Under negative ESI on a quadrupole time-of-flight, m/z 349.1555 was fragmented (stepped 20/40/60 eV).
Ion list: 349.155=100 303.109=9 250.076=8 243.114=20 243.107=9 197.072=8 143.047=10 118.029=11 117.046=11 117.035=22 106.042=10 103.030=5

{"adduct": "[M-H]-", "neutral_mass": "350.1630", "precursor_ion": "C21H21N2O3-", "fragments": "250.076 C15H10N2O2-, 197.072 C12H9N2O-, 118.029 C7H4NO-, 117.046 C7H5N2-, 117.035 C8H5O-, 103.030 C6H3N2-", "formula": "C21H22N2O3", "rdbe": "12", "groups": "amide, benzene ring, pyridine, furan", "smiles": "CCOC1CC(C(=O)NC(c2cccnc2)c2cc3ccccc3o2)C1", "name": "N-[(1-benzofuran-2-yl)(pyridin-3-yl)methyl]-3-ethoxycyclobutane-1-carboxamide"}
